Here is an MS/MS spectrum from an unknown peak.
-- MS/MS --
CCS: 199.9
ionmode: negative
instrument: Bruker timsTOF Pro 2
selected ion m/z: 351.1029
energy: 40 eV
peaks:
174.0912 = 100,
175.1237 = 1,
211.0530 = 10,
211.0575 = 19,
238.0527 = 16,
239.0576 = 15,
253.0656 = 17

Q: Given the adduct [M-H]-, what is the neutral mass? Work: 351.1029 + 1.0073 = 352.1102 Da.
Formula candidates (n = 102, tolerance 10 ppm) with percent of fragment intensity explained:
C15H18FN4O3P +0.3 ppm, 100%
C9H18ClFN10S -2.1 ppm, 100%
C16H20N2O5S +2.5 ppm, 100%
C14H22F2N2O2S2 +3.1 ppm, 100%
C18H17N4O2P +3.6 ppm, 100%
NOTE: C16H20N2O5S and C18H17N4O2P tie on coverage -> reporting C16H20N2O5S (+2.5 ppm, RDBE 8)
Breaking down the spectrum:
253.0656 C11H13N2O3S-, loss of C5H6O2
238.0527 C11H12NO3S-, loss of C5H7NO2
211.0530 C9H11N2O2S-, loss of C7H8O3
174.0912 C11H12NO-, loss of C5H7NO4S
Substructures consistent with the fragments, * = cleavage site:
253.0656 *NS(=O)(=O)c1ccc2c(c1)CCCN2C(C)=O
238.0527 *S(=O)(=O)c1ccc2c(c1)CCCN2C(C)=O
211.0530 *NS(=O)(=O)c1ccc2c(c1)CCCN2*
174.0912 *c1ccc2c(c1)CCCN2C(C)=O
Note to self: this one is OC(=O)C1CC(NS(=O)(=O)c2ccc3c(c2)CCCN3C(C)=O)C1, C16H20N2O5S.
Stereochemical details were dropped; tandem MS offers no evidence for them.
